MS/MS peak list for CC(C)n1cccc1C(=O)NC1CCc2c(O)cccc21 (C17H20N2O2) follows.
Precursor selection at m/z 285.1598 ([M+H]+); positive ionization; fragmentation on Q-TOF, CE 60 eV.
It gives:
Big peaks, above 30% of base peak: 105.0707, 133.0657, 103.0553, 77.0397
Mid-size peaks, 5-30%: 94.0298, 79.0555, 115.0552, 107.0508, 131.0503
Small peaks, below 5%: 68.0505, 91.0546, 89.0395
